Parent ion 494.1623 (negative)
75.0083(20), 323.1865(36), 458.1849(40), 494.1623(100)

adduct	[M+Cl]-
formula	C22H29N5O4S
smiles	CCNC(=O)Nc1ccc(-c2nc(N3CCOCC3C)c3c(n2)C(C)(C)S(=O)(=O)C3)cc1
instrument	Orbitrap ID-X, MSn scans merged into one pseudo-MS2
collision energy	stepped or merged NCE 15/20/40/60
